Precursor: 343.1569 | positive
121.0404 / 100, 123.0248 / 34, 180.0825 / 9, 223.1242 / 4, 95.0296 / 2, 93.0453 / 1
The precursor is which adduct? [M+H]+
Possible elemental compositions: C10H21ClF2N8O (+0.4 ppm), C18H19FN4O2 (+1.2 ppm), C10H23FN6O4S (+3.1 ppm), C17H24ClFN2O2 (-4.1 ppm), C10H24ClFN8S (-6.1 ppm); 53 CHNOPSFCl formulas within 10 ppm
Determine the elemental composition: C18H19FN4O2
Annotation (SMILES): O=C(Nc1ccncc1)N1CCCN(C(=O)c2ccc(F)cc2)CC1
MS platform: Bruker timsTOF Pro 2
Collision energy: 40 eV
CCS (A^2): 180.1
